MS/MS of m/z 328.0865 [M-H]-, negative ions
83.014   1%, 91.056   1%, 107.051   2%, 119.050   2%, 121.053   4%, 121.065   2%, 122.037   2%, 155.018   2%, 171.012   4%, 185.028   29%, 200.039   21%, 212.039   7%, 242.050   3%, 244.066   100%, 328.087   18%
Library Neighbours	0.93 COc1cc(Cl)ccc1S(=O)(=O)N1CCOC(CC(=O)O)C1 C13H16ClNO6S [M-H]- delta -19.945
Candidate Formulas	C14H19NO6S (+1.4 ppm), C11H17F2NO8 (+4.7 ppm), C14H20ClN3O2S (-8.2 ppm); 61 CHNOPSFCl formulas within 10 ppm
Formula	C14H19NO6S
Groups	carboxylic acid; methoxy; sulfonamide; benzene ring; morpholine
Smiles	COc1ccc(C)cc1S(=O)(=O)N1CCOC(CC(=O)O)C1
Name	2-[4-(2-methoxy-5-methylbenzenesulfonyl)morpholin-2-yl]acetic acid
Instrument	Bruker timsTOF Pro 2
Collision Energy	stepped 20/40/60 eV
Ccs	174.0
